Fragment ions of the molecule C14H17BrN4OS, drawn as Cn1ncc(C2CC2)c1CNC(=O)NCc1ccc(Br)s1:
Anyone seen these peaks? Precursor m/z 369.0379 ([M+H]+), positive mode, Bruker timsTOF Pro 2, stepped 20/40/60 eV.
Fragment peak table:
Ion m/z, Relative, Annotation
369.0384, 100, C14H18BrN4OS+
123.0924, 81, C7H11N2+
135.0920, 61, C8H11N2+
178.0980, 58, C9H12N3O+
174.9215, 42, C5H4BrS+
95.0614, 17, C5H7N2+
94.0658, 16, 
119.0611, 12, C7H7N2+
120.0684, 10, C7H8N2+
108.0811, 7, 
96.0033, 7, C5H4S+
77.0395, 6, 
93.0580, 5, C6H7N+
107.0609, 5, C6H7N2+
106.0659, 4, C7H8N+
91.0546, 4, 
